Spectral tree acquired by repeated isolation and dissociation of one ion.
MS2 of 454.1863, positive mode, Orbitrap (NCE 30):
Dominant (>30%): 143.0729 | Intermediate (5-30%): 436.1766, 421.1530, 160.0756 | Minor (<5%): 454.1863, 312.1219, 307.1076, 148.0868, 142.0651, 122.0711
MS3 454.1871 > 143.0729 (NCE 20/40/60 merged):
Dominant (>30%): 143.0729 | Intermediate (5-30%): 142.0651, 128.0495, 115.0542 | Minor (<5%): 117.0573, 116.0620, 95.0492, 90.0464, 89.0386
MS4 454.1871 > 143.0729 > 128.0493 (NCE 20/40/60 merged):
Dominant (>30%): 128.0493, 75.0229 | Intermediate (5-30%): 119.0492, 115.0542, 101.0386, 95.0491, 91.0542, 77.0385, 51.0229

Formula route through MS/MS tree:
C26H24N5O3+ -(C16H15N4O3)-> C10H9N+ -(CH3)-> C9H6N+
{"adduct": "[M+H]+", "formula": "C26H23N5O3", "smiles": "COc1ccc(NC(=O)c2cc(C)nc3cc(C)nn23)cc1OCc1ccc2ccccc2n1"}
